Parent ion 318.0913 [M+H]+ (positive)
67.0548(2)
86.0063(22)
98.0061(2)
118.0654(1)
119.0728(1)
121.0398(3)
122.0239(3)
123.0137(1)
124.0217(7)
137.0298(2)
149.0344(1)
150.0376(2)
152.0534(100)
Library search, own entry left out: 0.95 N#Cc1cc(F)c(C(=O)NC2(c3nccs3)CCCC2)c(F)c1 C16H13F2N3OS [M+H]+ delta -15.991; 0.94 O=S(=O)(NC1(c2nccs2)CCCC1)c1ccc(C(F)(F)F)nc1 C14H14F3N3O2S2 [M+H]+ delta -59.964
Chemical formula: C15H15N3O3S
Give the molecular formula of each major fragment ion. 152.0534 C8H10NS+, 124.0217 C6H6NS+, 86.0063 C3H4NS+
Canonical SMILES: O=C(O)c1cccc(C(=O)NC2(c3nccs3)CCCC2)n1
MS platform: Bruker timsTOF Pro 2
Energy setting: 40 eV
